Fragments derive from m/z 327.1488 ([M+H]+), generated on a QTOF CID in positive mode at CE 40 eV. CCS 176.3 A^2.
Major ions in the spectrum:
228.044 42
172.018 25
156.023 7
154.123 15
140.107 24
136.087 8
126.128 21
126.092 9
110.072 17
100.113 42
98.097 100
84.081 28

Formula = C14H22N4O3S
Groups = amide, sulfone
Name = 1-(azepan-1-yl)-2-[(5-cyclopropyl-1H-1,2,4-triazol-3-yl)sulfonyl]propan-1-one
Smiles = CC(C(=O)N1CCCCCC1)S(=O)(=O)c1n[nH]c(C2CC2)n1
